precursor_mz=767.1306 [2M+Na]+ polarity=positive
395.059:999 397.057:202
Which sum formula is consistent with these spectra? C19H17ClN2O2S. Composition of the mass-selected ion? C38H34Cl2N4NaO4S2+. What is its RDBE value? 12. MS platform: Bruker timsTOF Pro 2. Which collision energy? 20 eV. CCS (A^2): 257.6.
